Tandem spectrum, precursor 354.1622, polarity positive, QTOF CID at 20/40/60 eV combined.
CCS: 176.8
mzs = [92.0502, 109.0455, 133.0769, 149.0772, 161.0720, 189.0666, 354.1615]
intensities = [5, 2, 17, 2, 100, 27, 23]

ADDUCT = [M+H]+
FORMULA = C20H20FN3O2
SMILES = Cn1c(=O)n(CC(=O)N2CCCC2c2cccc(F)c2)c2ccccc21
